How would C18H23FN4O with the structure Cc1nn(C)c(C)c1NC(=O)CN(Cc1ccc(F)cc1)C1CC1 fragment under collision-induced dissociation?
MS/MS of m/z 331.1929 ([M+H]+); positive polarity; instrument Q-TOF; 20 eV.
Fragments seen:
mass/charge RA
109.045 100
126.103 10
149.076 4
152.082 9
164.118 4
166.098 2
178.103 18
180.118 3
193.109 3
221.140 9
331.193 86
